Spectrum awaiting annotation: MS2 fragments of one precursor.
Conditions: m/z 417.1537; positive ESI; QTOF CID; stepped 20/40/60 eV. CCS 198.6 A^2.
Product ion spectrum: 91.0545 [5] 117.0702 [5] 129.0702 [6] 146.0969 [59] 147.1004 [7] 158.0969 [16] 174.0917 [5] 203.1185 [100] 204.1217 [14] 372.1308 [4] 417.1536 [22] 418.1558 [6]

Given [M+H]+, one obtains M = 417.1537 - 1.0073 = 416.1464 Da.
Mass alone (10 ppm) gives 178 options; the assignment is C21H19F3N4O2, error +1.0 ppm, RDBE 13.
Fragment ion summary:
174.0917 C11H12NO+, loss of C10H8F3N3O
158.0969 C11H12N+, loss of C10H8F3N3O2
146.0969 C10H12N+, loss of C11H8F3N3O2
129.0702 C10H9+, loss of C11H11F3N4O2
117.0702 C9H9+, loss of C12H11F3N4O2
Identified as NC(=O)C1(c2ccccc2)CCN(Cc2nc(-c3cccc(C(F)(F)F)c3)no2)C1 (molecular formula C21H19F3N4O2).
